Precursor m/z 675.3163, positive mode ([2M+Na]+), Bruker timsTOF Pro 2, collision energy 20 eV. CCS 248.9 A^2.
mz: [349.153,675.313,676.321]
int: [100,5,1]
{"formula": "C19H22N2O3"}
